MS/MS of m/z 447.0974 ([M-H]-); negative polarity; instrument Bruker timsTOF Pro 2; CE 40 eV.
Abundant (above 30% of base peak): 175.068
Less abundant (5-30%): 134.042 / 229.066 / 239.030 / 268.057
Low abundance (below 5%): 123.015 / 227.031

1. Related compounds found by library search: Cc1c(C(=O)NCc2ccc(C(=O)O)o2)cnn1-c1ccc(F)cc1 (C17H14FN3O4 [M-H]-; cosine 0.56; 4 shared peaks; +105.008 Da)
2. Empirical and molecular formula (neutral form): C20H21FN4O3S2
3. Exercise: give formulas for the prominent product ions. 175.068 C10H8FN2-
4. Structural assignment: CSc1ccccc1NC(=O)CN(C)S(=O)(=O)c1cnn(-c2ccc(F)cc2)c1C
